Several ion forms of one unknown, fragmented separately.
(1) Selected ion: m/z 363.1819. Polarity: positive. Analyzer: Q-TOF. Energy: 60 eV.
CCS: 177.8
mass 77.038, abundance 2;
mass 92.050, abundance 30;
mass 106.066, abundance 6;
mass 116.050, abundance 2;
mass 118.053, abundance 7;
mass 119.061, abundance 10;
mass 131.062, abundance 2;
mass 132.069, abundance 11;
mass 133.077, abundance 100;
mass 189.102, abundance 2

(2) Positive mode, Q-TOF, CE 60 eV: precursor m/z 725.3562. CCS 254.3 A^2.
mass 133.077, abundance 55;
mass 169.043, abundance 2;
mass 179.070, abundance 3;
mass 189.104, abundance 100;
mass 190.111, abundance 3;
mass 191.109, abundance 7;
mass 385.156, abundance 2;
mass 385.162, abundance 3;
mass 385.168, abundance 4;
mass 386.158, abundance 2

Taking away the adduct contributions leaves 362.1746 from 363.1819 as [M+H]+, 362.1745 from 725.3562 as [2M+H]+.
Q: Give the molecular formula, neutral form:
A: C21H22N4O2
Q: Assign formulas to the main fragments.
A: from the [2M+H]+ precursor, 189.104 C11H13N2O+; 133.077 C8H9N2+
Q: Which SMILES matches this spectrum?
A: CC1CN(Cc2nc(CCc3ccccc3)no2)c2ccccc2NC1=O
